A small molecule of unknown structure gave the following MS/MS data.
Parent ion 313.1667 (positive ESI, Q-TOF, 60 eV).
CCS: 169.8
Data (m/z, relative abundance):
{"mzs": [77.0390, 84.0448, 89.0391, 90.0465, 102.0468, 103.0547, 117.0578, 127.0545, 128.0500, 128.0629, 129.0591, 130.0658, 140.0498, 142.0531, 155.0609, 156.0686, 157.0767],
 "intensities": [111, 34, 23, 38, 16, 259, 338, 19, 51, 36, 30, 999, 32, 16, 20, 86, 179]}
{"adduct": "[M+H]+", "formula": "C17H20N4O2", "groups": "amide, lactam, benzene ring, pyrazole", "name": "1-ethyl-5-oxo-N-{[2-(1H-pyrazol-1-yl)phenyl]methyl}pyrrolidine-3-carboxamide", "smiles": "CCN1CC(C(=O)NCc2ccccc2-n2cccn2)CC1=O"}
